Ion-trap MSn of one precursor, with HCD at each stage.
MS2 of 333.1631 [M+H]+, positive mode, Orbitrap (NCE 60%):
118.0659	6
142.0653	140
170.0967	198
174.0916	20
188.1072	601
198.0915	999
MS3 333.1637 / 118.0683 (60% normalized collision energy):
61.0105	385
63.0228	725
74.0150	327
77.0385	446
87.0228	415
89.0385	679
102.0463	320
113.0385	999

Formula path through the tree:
C18H25N2O2S+, minus C13H13NO2 gives C5H12NS+
What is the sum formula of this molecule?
C18H24N2O2S
Structure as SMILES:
CSCCC(CO)NC(=O)c1ccc2[nH]c3c(c2c1)CCCC3
Which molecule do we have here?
EiM08-40300
